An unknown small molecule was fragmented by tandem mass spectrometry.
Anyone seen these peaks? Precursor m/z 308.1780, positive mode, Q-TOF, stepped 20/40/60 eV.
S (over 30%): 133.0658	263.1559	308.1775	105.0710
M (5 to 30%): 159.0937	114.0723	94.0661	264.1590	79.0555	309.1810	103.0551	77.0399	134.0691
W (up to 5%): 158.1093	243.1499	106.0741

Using [M+H]+, the arithmetic 308.1780 - 1.0073 gives 307.1707 Da for M.
Accurate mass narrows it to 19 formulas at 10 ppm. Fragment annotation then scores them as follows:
C13H23F2N3O3 -0.1 ppm, 65%
C14H27FNO3P -1.7 ppm, 62%
C15H27ClFNO2 -2.3 ppm, 61%
C16H22FN3O2 +3.6 ppm, 87%
C13H26FN3O2S -7.3 ppm, 63%
Result: C16H22FN3O2 explains the most MS/MS signal at +3.6 ppm, RDBE 7.
How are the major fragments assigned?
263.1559 C15H20FN2O+, loss of formamide (or NH3 + CO) (CH3NO)
159.0937 C7H12FN2O+, loss of C9H11NO
158.1093 C7H13FN3+, loss of C9H10O2
114.0723 C6H9FN+, loss of C10H14N2O2
Annotated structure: N-{[(2S,4S)-1-(carbamoylmethyl)-4-fluoropyrrolidin-2-yl]methyl}-3,5-dimethylbenzamide (C16H22FN3O2), Cc1cc(C)cc(C(=O)NCC2CC(F)CN2CC(N)=O)c1
